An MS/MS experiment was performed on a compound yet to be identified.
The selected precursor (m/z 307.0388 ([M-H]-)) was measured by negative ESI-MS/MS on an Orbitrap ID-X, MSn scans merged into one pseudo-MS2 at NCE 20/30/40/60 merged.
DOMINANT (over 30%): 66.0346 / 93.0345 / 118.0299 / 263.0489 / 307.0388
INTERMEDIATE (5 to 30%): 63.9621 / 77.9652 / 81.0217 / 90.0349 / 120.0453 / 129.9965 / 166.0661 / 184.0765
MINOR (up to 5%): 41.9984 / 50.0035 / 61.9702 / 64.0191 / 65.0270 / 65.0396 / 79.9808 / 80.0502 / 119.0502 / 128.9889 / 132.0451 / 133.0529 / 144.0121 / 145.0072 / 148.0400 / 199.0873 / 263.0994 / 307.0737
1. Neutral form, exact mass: 308.0467
2. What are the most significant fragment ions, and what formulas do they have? 263.0489 C12H11N2O3S-, 118.0299 C7H4NO-, 93.0345 C6H5O-, 77.9652 NO2S-, 66.0346 C4H4N-
3. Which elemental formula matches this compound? C13H12N2O5S
4. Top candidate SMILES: O=C(O)c1cc(S(=O)(=O)NC2COc3ccccc32)c[nH]1
